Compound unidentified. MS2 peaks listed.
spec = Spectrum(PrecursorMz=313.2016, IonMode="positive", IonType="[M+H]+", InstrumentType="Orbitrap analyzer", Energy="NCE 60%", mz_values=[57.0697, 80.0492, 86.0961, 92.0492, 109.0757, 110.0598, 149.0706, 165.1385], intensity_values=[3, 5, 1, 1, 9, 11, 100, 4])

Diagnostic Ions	57.0697 = butyl cation
Formula	C18H24N4O
Groups	urea, pyridine
Smiles	n1c(C)cc(NC(=O)N(Cc2ccccn2)CC(C)C)cc1C
